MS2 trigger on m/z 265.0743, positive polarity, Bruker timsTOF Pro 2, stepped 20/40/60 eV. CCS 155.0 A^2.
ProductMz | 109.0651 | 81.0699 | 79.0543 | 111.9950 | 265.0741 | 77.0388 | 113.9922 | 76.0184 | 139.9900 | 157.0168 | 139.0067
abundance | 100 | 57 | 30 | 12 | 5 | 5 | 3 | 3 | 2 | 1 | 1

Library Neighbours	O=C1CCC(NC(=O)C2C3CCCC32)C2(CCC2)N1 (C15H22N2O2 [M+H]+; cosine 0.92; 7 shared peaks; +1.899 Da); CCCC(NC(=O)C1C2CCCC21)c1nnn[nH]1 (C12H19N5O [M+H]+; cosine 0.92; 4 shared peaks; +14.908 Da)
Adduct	[M+H-CH3OH]+
Neutral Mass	296.0928
Formula	C14H17ClN2O3
Fragments	111.9950 C5H3ClN+, 109.0651 C7H9O+, 81.0699 C6H9+, 79.0543 C6H7+, 77.0388 C6H5+
Groups	ester; amide; methoxy; pyridine; aryl chloride
Smiles	c1(C(=O)NC2CCCCC2C(=O)OC)ccc(Cl)cn1
